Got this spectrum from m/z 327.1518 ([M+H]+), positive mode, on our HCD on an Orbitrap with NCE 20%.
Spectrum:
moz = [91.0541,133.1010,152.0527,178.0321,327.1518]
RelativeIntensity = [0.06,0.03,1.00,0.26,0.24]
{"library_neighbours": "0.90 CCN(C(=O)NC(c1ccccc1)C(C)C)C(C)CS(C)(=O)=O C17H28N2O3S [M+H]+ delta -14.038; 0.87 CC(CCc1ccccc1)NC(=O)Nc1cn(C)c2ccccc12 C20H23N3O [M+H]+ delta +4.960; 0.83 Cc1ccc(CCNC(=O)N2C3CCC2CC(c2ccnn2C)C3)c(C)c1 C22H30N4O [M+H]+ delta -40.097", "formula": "C19H22N2OS", "fragments": "178.0321 C9H8NOS+; 152.0527 C8H10NS+; 91.0541 C7H7+", "smiles": "CCn1c(C(=O)NC(C)CCc2ccccc2)cc2sccc21", "name": "4-ETHYL-N-(4-PHENYLBUTAN-2-YL)-4H-THIENO[3,2-B]PYRROLE-5-CARBOXAMIDE"}
